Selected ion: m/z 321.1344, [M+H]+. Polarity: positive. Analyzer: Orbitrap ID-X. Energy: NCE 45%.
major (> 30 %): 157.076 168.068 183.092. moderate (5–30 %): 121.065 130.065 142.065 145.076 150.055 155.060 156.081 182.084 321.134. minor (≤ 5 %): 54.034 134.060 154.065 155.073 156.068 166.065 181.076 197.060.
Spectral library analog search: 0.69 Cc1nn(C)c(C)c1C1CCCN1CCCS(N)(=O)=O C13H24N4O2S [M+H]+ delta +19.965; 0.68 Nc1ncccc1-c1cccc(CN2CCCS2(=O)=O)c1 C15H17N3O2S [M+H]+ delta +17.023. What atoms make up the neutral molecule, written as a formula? C18H16N4O2. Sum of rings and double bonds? 13. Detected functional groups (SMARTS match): amide, benzene ring, pyridine. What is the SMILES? NC(=O)c1cc(OC2CN(c3ccnc4ccccc34)C2)ccn1. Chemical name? 4-{[1-(quinolin-4-yl)azetidin-3-yl]oxy}pyridine-2-carboxamide.
